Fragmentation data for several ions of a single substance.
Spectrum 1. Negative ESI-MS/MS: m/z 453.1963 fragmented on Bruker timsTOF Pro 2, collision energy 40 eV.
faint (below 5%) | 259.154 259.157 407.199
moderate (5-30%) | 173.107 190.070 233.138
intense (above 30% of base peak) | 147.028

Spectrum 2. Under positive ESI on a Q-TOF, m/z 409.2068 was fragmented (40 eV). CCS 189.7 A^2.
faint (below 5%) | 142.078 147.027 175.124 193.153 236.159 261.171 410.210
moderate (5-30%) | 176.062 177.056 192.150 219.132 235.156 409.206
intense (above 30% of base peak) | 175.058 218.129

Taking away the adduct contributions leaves 408.1981 from 453.1963 as [M+HCOO]-; 408.1995 from 409.2068 as [M+H]+.
FORMULA	C23H28N4OS
FRAGMENTS	from the [M+H]+ precursor, 261.171 C14H21N4O+, 235.156 C12H19N4O+, 218.129 C12H16N3O+, 192.150 C11H18N3+, 175.058 C11H11S+
SMILES	Cc1c(C(C)NC(=O)NCC2CCN(c3ccncc3)CC2)sc2ccccc12
